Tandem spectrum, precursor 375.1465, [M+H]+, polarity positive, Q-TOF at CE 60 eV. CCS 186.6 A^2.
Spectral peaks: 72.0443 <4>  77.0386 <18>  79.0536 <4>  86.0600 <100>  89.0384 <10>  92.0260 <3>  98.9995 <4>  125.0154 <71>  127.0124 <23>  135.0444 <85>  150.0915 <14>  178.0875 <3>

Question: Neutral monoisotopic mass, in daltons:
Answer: 374.1397
Question: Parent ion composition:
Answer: C20H24ClN2O3+
Question: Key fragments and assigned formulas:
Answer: 150.0915 C9H12NO+; 135.0444 C8H7O2+; 125.0154 C7H6Cl+; 89.0384 C7H5+; 86.0600 C4H8NO+; 79.0536 C6H7+; 77.0386 C6H5+; 72.0443 C3H6NO+
Question: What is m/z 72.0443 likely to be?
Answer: C3H6NO+
Question: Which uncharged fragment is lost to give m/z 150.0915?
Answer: C11H12ClNO2
Question: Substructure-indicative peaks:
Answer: 125.0154 = chlorobenzyl, 77.0386 = phenyl
Question: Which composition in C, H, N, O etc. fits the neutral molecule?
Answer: C20H23ClN2O3
Question: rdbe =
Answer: 10
Question: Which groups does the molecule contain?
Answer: amide; benzene ring; aryl chloride
Question: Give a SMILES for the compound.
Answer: CCN(Cc1ccccc1Cl)C(=O)c1ccccc1OCC(=O)N(C)C
